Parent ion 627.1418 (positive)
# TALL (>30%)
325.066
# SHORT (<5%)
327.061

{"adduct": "[2M+Na]+", "formula": "C12H18N2O3S2", "instrument": "Bruker timsTOF Pro 2", "collision_energy": "40 eV", "ccs": "230.0"}
